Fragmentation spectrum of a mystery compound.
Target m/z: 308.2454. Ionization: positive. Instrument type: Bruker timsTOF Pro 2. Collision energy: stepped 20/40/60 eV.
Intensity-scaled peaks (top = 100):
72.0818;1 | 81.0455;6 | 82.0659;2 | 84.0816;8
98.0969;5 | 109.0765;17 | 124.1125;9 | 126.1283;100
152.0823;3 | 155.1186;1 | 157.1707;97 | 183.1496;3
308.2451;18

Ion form [M+H]+; neutral M computed as 308.2454 - 1.0073 = 307.2381.
6 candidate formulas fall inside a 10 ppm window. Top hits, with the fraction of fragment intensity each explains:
C13H30FN5O2 -0.7 ppm, 80%
C14H34N3O2P -2.4 ppm, 83%
C16H29N5O +3.0 ppm, 93%
C13H33N5OS -8.0 ppm, 80%
Scoring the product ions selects C16H29N5O (mass error +3.0 ppm, RDBE 5).
Major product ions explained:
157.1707 C9H21N2+, loss of C7H9N3O
126.1283 C8H16N+, loss of C8H14N4O
124.1125 C8H14N+, loss of C8H16N4O
109.0765 C6H9N2+, loss of C10H21N3O
84.0816 C5H10N+, loss of C11H20N4O; tetrahydropyridinium (piperidine type)
Substructures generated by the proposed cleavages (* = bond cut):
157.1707 *N(C)C1CCN(CCC)CC1
126.1283 *C1CCN(CCC)CC1
124.1125 *C1CCN(CCC)CC1
109.0765 *Cc1ccn(CC)n1
Here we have 3-[(1-ethyl-1H-pyrazol-3-yl)methyl]-1-methyl-1-(1-propylpiperidin-4-yl)urea, C16H29N5O, whose SMILES is c1cn(CC)nc1CNC(=O)N(C)C1CCN(CCC)CC1.
